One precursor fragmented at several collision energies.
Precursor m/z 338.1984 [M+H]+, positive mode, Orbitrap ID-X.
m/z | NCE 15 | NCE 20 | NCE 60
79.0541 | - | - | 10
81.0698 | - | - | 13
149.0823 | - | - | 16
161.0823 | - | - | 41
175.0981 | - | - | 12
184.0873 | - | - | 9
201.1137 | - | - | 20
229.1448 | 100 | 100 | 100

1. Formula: C19H23N5O
2. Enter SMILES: Cc1cc2c(N3CCC(COc4ccncc4C)CC3)nccn2n1
